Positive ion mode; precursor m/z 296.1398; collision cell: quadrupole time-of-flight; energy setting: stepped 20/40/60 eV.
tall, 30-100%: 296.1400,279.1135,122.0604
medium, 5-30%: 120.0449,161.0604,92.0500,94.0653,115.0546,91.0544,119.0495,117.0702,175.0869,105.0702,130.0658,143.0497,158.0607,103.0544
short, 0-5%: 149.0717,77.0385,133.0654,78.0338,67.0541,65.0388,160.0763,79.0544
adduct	[M+H]+
formula	C17H17N3O2
smiles	Cc1ccc(C(=O)N2CCc3c(cccc3C(N)=O)C2)cn1
